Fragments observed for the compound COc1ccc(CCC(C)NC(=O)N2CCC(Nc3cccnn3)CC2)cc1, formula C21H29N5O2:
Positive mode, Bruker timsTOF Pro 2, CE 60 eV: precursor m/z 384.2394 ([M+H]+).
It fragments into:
205.109 17 C10H13N4O+
162.103 11 C9H12N3+
134.072 36 C7H8N3+
122.035 17
121.065 31 C8H9O+
108.056 14 C5H6N3+
96.056 100 C4H6N3+
84.081 20 C5H10N+
CCS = 187.4
